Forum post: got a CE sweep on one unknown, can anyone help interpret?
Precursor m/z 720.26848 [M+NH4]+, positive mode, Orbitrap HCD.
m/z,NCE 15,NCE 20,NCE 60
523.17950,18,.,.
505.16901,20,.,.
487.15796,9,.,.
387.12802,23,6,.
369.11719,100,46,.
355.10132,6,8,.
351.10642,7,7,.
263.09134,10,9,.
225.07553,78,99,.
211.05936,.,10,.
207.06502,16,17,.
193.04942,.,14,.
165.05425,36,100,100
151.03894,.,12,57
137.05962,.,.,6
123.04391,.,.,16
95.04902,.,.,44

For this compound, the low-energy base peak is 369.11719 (C17H21O9+) and the high-energy base peak is 165.05425 (C9H9O3+).
FORMULA: C31H42O18
SMILES: CC=C1C(OC2OC(CO)C(O)C(O)C2O)OC=C(C(=O)OC)C1CC(=O)OCC1OC(OCCc2ccc(O)c(O)c2)C(O)C(O)C1O
NAME: Neonuezhenide
